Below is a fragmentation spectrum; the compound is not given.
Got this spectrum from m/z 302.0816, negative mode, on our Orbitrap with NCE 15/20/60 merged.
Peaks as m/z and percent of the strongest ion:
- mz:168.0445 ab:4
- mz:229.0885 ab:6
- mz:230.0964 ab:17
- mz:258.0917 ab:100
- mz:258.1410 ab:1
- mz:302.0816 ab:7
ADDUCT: [M-H]-
FORMULA: C19H13NO3
SMILES: Cc1ccc2cc(-c3nc4ccccc4cc3C(=O)O)oc2c1
